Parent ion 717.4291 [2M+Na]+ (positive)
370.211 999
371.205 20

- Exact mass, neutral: 347.2209
- Neutral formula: C19H29N3O3
- Which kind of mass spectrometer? Bruker timsTOF Pro 2
- Which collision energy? stepped 20/40/60 eV
- Collision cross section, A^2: 276.1
